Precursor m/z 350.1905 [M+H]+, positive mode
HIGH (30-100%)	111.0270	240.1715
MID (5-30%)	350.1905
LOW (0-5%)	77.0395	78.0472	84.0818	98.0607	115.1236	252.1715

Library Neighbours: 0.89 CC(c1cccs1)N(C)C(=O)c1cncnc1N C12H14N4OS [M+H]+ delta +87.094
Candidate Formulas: C15H28FN3O3S (-0.9 ppm), C18H27N3O2S (+2.4 ppm), C17H32ClNO2S (-2.9 ppm), C13H27F4N3OS (+6.1 ppm), C15H23N7O3 (-8.6 ppm); 38 CHNOPSFCl formulas within 10 ppm
Formula: C18H27N3O2S
Smiles: Cc1ccc(CN2CCC(CN(C)C(=O)C3CCCC(=O)N3)C2)s1
Instrument: Bruker timsTOF Pro 2
Collision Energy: 20/40/60 eV combined
Ccs: 179.8
